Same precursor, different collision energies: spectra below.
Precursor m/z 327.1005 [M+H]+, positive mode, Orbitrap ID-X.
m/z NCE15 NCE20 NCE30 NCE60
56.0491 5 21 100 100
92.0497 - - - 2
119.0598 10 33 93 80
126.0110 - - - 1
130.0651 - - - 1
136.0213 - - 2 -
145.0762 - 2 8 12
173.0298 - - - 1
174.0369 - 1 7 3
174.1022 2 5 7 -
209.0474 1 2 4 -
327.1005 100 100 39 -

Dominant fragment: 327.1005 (C17H16ClN4O+) at low energy, 56.0491 (C3H6N+) at high energy.
Label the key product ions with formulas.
145.0762 C9H9N2+, 119.0598 C7H7N2+, 56.0491 C3H6N+
Predicted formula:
C17H15ClN4O
Structure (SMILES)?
O=C(Nc1cccc(Cl)c1)N1CC(n2cnc3ccccc32)C1
